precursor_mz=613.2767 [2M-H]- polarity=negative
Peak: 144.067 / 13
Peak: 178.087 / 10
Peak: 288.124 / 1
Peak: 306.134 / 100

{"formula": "C16H21NO5", "fragments": "306.134 C16H20NO5-, 178.087 C10H12NO2-, 144.067 C6H10NO3-", "smiles": "COc1cccc(C(C)C(=O)N2CCC(O)(C(=O)O)CC2)c1", "instrument": "Bruker timsTOF Pro 2", "collision_energy": "60 eV", "ccs": "243.9"}
